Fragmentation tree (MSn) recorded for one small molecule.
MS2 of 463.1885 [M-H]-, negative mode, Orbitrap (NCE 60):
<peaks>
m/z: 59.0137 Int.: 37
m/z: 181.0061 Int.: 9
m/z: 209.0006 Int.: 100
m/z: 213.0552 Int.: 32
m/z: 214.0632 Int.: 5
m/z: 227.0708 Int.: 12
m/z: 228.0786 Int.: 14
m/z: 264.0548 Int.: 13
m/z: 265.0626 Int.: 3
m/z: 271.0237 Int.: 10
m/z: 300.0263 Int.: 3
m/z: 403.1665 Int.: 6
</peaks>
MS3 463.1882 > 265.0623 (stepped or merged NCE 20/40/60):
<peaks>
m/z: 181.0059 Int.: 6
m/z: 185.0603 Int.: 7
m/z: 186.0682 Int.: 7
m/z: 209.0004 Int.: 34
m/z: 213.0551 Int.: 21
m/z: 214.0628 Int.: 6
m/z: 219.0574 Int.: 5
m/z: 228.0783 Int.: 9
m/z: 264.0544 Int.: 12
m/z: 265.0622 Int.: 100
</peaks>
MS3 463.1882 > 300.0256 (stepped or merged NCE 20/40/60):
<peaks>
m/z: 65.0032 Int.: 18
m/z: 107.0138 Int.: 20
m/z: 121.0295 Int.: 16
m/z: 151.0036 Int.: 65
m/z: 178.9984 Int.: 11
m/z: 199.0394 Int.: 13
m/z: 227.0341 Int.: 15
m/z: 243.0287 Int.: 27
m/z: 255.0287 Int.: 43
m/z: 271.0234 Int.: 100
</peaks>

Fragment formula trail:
C25H32ClO6- -(C11H18O3)-> C14H14ClO3-
1. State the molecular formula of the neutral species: C25H33ClO6
2. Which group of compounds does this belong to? Organic oxygen compounds > Organooxygen compounds > Carbonyl compounds
3. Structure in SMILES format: Oc1c(C=O)c(C)c(Cl)c(O)c1CC=C(C)C(CC1(C)C(C)CCC(=O)C1C)OC(C)=O
4. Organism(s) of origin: Neonectria coccinea, Nectria selenosporii
